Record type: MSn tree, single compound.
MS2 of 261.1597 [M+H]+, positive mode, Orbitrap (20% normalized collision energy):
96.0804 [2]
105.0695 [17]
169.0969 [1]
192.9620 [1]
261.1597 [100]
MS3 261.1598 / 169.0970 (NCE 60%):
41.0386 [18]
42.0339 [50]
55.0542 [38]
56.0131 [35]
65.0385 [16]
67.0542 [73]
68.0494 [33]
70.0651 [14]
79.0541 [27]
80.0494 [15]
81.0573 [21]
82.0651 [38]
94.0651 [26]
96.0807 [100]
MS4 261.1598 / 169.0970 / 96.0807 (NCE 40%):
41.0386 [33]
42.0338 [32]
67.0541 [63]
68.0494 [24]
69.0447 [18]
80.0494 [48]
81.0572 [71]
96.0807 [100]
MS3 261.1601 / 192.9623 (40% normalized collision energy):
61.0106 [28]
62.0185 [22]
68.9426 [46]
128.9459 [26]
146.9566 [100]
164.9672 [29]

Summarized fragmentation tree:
C15H21N2O2+, minus C7H8 gives C8H13N2O2+, minus C2H3NO2 gives C6H10N+
- Elemental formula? C15H20N2O2
- What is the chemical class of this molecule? Organoheterocyclic compounds / Azaspirodecane derivatives
- Compound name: fenspiride
- Annotation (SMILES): O=C1NCC2(CCN(CCc3ccccc3)CC2)O1
